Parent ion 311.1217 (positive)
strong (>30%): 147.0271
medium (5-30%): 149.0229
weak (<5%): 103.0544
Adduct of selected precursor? [M+H]+
Which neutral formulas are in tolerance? C18H18N2OS (+1.4 ppm), C9H18F4N2O5 (-2.5 ppm), C13H18F4N2S (+5.6 ppm), C12H20ClF5O (+6.9 ppm), C12H18ClF3N4 (-9.0 ppm); 46 CHNOPSFCl formulas within 10 ppm
What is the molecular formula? C18H18N2OS
Identified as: 4-({[(1-benzothiophen-3-yl)methyl](methyl)amino}methyl)benzamide
Compound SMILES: CN(Cc1ccc(C(N)=O)cc1)Cc1csc2ccccc12
Which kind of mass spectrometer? Bruker timsTOF Pro 2
CE: 40 eV
Collision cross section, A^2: 175.9
